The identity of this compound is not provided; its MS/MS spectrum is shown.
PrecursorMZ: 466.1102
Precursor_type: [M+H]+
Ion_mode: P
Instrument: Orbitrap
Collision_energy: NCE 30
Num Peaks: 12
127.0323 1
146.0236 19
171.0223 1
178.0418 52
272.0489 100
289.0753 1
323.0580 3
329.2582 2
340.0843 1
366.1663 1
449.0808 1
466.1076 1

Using [M+H]+, the arithmetic 466.1102 - 1.0073 gives 465.1029 Da for M.
Of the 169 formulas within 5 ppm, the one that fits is C23H20ClN5O2S (+0.6 ppm, RDBE 16).
The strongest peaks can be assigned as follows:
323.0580 C18H12ClN2O2+, loss of C5H9N3S
272.0489 C13H10N3O2S+, loss of C10H11ClN2
178.0418 C10H9ClN+, loss of C13H12N4O2S
146.0236 C8H4NO2+, loss of C15H17ClN4S
Give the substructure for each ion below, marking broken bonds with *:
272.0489 *C(=O)c1cccc(NC(=O)c2nnc(C3CC3)s2)c1
178.0418 *CCc1c[nH]c2ccc(Cl)cc12
146.0236 *C(=O)Nc1cccc(C(*)=O)c1
The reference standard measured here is N-(3-{[2-(5-CHLORO-1H-INDOL-3-YL)ETHYL]CARBAMOYL}PHENYL)-5-CYCLOPROPYL-1,3,4-THIADIAZOLE-2-CARBOXAMIDE, C23H20ClN5O2S, O=C(NCCc1c[nH]c2ccc(Cl)cc12)c1cccc(NC(=O)c2nnc(C3CC3)s2)c1.
